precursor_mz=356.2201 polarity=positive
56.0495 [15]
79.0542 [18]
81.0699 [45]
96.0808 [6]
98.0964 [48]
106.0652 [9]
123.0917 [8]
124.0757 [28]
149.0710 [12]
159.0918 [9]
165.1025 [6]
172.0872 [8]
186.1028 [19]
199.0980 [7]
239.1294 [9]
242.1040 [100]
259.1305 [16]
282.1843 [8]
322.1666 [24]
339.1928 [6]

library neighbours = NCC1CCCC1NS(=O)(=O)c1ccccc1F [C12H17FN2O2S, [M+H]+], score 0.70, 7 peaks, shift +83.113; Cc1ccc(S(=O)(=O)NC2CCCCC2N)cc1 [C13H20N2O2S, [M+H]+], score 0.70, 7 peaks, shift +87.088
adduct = [M+H]+
formula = C18H25N7O
class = Organic acids and derivatives > Carboxylic acids and derivatives > Carboxylic acid derivatives
smiles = Cc1ccc(Nc2cc(NC3CCCCC3N)nnc2C(N)=O)nc1C
instrument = Orbitrap ID-X
collision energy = 60% (normalized)
